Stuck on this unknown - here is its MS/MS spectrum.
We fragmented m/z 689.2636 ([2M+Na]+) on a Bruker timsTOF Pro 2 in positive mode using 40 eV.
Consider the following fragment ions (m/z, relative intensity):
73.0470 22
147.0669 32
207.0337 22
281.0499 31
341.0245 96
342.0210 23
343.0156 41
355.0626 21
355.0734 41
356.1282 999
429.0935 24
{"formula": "C18H20FNO4", "smiles": "c12cccc(F)c1CN(C(=O)C13CCC(C(=O)O)(CC1)C3)CCO2", "name": "4-(6-fluoro-2,3,4,5-tetrahydro-1,4-benzoxazepine-4-carbonyl)bicyclo[2.2.1]heptane-1-carboxylic acid"}
